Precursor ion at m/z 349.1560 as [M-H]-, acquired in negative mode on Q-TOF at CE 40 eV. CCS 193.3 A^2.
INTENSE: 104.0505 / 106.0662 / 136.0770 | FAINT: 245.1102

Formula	C21H22N2O3
Groups	amide; methoxy; benzene ring
Smiles	COCc1ccc(NC(=O)CCCc2ncc(-c3ccccc3)o2)cc1
Name	N-[4-(methoxymethyl)phenyl]-4-(5-phenyl-1,3-oxazol-2-yl)butanamide
